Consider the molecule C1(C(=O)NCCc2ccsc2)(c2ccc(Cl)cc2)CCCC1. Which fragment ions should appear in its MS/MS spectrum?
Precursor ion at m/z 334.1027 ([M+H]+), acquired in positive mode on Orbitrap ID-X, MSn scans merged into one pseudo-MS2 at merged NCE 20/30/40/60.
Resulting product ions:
| m/z | rel. int. |
|---|---|
| 63.023 | 7 |
| 67.054 | 8 |
| 72.984 | 5 |
| 89.038 | 16 |
| 90.046 | 6 |
| 98.999 | 8 |
| 111.026 | 12 |
| 125.015 | 100 |
| 179.062 | 63 |
| 334.102 | 7 |
